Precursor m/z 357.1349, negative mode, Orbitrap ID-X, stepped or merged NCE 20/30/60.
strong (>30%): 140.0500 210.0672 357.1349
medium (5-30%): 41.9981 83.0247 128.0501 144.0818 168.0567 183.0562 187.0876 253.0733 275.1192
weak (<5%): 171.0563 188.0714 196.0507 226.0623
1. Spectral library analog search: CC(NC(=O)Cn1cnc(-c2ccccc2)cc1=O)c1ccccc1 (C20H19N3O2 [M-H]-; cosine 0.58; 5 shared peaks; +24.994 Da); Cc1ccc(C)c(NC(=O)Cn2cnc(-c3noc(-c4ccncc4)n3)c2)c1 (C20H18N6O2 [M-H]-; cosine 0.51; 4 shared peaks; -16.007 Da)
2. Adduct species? [M-H]-
3. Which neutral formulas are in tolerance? C11H16F2N10O2 (-1.1 ppm), C11H24FN4O6P (+1.2 ppm), C21H18N4O2 (-2.2 ppm), C14H23F4N2O2P (-3.2 ppm), C12H25F2N4O2PS (+5.0 ppm); 40 CHNOPSFCl formulas within 5 ppm
4. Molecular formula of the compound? C21H18N4O2
5. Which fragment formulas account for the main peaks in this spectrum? 253.0733 C13H9N4O2-, 210.0672 C12H8N3O-, 168.0567 C10H6N3-, 144.0818 C10H10N-, 128.0501 C9H6N-, 83.0247 C3H3N2O-, 41.9981 CNO-
6. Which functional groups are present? amide, benzene ring, pyridine
7. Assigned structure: O=C(Cc1nnc(-c2ccc3ncccc3c2)o1)NCCc1ccccc1
